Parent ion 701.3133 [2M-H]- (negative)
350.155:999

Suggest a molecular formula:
C17H25N3O3S
Which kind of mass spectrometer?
Bruker timsTOF Pro 2
Which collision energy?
20 eV
Collision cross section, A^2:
266.9
